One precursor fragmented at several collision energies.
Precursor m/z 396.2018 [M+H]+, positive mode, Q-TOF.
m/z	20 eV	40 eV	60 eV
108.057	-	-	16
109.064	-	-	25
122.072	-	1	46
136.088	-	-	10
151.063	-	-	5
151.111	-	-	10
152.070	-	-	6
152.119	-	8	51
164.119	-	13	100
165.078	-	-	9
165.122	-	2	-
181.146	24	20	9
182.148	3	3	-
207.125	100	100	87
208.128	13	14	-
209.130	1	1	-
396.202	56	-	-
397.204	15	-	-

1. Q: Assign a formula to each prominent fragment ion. 207.125 C10H15N4O+
2. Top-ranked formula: C19H24F3N5O
3. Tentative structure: n12c(nnc1CCNC(=O)NC(C)c1ccc(C(F)(F)F)cc1)CCCCC2
